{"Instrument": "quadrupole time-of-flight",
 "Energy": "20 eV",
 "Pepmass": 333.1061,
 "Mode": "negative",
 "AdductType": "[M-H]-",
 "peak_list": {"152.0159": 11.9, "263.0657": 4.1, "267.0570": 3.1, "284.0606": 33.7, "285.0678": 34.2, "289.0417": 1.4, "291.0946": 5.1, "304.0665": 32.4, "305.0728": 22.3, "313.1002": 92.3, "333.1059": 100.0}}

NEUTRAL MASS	334.1129
FORMULA	C17H16F2N2O3
SMILES	N(C(C)=O)c1cc(C(=O)Nc2cc(F)ccc2OCC)ccc1F
